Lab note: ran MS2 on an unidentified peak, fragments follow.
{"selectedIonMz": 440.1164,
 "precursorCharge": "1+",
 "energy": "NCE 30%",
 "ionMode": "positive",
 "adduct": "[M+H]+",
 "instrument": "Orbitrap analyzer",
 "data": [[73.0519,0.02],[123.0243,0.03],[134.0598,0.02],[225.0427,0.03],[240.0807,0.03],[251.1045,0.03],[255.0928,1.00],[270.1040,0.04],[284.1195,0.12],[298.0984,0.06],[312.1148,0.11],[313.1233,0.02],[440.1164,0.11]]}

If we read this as [M+H]+, the neutral should be 440.1164 - 1.0073 = 439.1091 Da.
Within 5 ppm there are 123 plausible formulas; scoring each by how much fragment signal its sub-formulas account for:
C21H15F2N5O4 -0.2 ppm, 100%
C12H17F3N9O4P -0.5 ppm, 100%
C23H19ClFN3O3 -1.8 ppm, 100%
Product-ion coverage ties C23H19ClFN3O3 with C21H15F2N5O4; formula assigned as C23H19ClFN3O3 (-1.8 ppm, RDBE 15).
Reading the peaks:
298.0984 C16H13FN3O2+, loss of C7H7ClO
284.1195 C16H15FN3O+, loss of C7H5ClO2
270.1040 C15H13FN3O+, loss of C8H7ClO2
255.0928 C15H12FN2O+, loss of C8H8ClNO2
So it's CC(=NNC(=O)COc1ccccc1Cl)c1ccc(NC(=O)c2cccc(F)c2)cc1, which fits C23H19ClFN3O3.
